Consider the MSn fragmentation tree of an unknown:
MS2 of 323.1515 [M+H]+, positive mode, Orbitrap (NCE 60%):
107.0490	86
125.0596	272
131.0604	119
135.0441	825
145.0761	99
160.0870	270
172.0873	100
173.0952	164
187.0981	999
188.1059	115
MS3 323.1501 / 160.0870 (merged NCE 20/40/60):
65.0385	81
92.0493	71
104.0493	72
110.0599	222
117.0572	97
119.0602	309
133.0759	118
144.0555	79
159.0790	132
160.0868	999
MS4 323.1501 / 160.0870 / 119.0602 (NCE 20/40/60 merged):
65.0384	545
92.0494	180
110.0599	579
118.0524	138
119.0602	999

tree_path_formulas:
C18H19N4O2+, minus C9H9NO2 gives C9H10N3+, minus C2H3N gives C7H7N2+
1. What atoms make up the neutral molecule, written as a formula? C18H18N4O2
2. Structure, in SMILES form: c1(-c2cc(CNC(=O)c3cccc(OC)c3)ccn2)cnn(C)c1
